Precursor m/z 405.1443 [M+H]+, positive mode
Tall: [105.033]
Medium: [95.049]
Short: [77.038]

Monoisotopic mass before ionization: 404.1372. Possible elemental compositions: C21H22F2N2O2S (0.0 ppm), C23H20N2O5 (-0.5 ppm), C26H19F3O (-4.4 ppm); 83 CHNOPSFCl formulas within 5 ppm. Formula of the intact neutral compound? C23H20N2O5. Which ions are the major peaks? 105.033 C7H5O+, 95.049 C6H7O+. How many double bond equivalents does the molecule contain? 15. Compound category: Amino acids, peptides, and analogues. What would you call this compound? bentiromide. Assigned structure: O=C(O)c1ccc(NC(=O)C(Cc2ccc(O)cc2)NC(=O)c2ccccc2)cc1. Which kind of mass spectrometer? Orbitrap ID-X. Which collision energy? 60% (normalized).
